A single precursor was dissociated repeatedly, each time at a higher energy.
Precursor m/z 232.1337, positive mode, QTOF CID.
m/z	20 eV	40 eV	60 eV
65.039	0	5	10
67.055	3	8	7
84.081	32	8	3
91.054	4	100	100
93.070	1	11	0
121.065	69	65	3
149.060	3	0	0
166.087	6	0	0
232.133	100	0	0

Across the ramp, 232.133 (C14H18NO2+) is the base peak at the low end and 91.054 (C7H7+) at the high end.
- How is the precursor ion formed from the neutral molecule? [M+H-H2O]+
- Formula: C14H19NO3
- Resolved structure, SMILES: COc1ccccc1CC(=O)NC1CCC(O)C1
